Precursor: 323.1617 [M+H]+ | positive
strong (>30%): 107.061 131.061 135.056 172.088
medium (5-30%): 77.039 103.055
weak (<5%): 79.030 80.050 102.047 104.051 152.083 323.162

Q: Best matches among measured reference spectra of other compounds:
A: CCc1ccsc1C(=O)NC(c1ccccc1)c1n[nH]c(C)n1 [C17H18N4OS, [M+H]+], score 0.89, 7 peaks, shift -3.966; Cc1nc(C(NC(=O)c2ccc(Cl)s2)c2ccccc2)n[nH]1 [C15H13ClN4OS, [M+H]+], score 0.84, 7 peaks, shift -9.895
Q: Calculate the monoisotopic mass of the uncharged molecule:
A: 322.1542
Q: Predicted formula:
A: C17H18N6O
Q: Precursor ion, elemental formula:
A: C17H19N6O+
Q: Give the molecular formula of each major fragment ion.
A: 172.088 C10H10N3+; 135.056 C7H7N2O+; 107.061 C6H7N2+; 104.051 C7H6N+; 77.039 C6H5+
Q: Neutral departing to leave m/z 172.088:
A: C7H9N3O
Q: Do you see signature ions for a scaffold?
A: 77.039 = phenyl
Q: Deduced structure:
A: Cc1nc(C(NC(=O)CCc2ccncn2)c2ccccc2)n[nH]1
Q: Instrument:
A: Bruker timsTOF Pro 2
Q: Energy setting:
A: stepped 20/40/60 eV
Q: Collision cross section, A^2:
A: 179.5
